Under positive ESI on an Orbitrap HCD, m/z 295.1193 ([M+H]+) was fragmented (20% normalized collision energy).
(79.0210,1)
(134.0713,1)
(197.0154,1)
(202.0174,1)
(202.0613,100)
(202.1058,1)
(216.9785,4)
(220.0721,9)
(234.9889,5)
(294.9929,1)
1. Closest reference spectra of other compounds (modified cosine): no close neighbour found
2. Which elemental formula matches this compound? C16H14N4O2
3. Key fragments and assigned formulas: 202.0613 C10H8N3O2+
